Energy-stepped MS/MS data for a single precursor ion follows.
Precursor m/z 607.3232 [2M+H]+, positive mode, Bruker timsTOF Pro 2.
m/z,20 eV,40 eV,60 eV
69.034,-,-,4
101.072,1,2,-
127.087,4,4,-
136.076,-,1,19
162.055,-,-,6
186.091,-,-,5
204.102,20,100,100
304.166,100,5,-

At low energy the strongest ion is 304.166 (C16H22N3O3+), but at high energy 204.102 (C12H14NO2+) outgrows it.
1. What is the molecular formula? C16H21N3O3
2. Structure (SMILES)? CCC1Oc2cc(C(C)NC(=O)NC3CC3)ccc2NC1=O
